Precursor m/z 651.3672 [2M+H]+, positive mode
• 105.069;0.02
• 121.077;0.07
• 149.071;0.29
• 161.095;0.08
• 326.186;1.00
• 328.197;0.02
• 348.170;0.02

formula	C19H23N3O2
fragments	326.186 C19H24N3O2+, 161.095 C11H13O+, 149.071 C8H9N2O+
smiles	COc1cccc(C2CC2CNC(=O)c2cnn(C)c2C2CC2)c1
instrument	Bruker timsTOF Pro 2
collision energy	20/40/60 eV combined
ccs	244.0
